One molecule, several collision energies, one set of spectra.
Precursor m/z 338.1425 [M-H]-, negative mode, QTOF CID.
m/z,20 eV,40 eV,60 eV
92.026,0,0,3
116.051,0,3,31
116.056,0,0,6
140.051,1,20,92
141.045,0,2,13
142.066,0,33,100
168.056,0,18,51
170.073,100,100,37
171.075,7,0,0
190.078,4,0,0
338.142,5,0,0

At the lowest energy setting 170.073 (C10H8N3-) is the base peak; at the highest, 142.066 (C10H8N-) is.
{"fragments": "170.073 C10H8N3-; 168.056 C10H6N3-; 142.066 C10H8N-; 140.051 C10H6N-", "formula": "C18H18FN5O", "smiles": "Cc1cccnc1CNC(=O)Nc1ccnn1Cc1ccccc1F", "name": "3-{1-[(2-fluorophenyl)methyl]-1H-pyrazol-5-yl}-1-[(3-methylpyridin-2-yl)methyl]urea"}
